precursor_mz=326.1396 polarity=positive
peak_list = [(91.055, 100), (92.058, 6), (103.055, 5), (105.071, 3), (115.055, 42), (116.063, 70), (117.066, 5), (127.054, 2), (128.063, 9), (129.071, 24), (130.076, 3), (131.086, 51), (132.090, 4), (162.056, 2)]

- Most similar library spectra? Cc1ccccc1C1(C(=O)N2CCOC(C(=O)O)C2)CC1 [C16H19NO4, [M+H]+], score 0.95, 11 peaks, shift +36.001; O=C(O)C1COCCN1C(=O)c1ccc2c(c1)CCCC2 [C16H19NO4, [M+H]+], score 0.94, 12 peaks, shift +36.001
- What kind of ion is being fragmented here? [M+H]+
- What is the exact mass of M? 325.1314
- Suggest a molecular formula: C19H19NO4
- Determine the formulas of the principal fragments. 131.086 C10H11+; 129.071 C10H9+; 116.063 C9H8+; 115.055 C9H7+; 91.055 C7H7+
- Putative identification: 2-methoxy-4-[1-(3-methylphenyl)cyclopropaneamido]benzoic acid
- Annotated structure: COc1cc(NC(=O)C2(c3cccc(C)c3)CC2)ccc1C(=O)O
- Which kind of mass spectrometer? Bruker timsTOF Pro 2
- CE: 60 eV
- CCS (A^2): 184.1
